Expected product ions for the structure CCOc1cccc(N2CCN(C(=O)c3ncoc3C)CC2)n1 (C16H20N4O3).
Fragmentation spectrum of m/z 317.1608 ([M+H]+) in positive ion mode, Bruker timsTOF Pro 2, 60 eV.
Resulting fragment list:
- Big peaks (above 30% of base peak): 109.041 [C5H5N2O+],110.024 [C5H4NO2+]
- Mid-size peaks (5-30%): 94.030 [C5H4NO+],135.056 [C7H7N2O+],137.072 [C7H9N2O+]
- Small peaks (below 5%): 68.014 [C3H2NO+],119.062 [C7H7N2+],123.056 [C6H7N2O+],149.072 [C8H9N2O+],153.067 [C7H9N2O2+]
Ion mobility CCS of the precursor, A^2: 173.4
